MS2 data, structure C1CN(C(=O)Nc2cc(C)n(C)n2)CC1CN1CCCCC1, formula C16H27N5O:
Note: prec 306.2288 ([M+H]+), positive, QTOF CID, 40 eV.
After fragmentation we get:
<peaks>
84.081/12 "C5H10N+"
86.097/3 "C5H12N+"
98.097/24 "C6H12N+"
110.072/5 "C5H8N3+"
138.067/100 "C6H8N3O+"
169.171/23 "C10H21N2+"
</peaks>
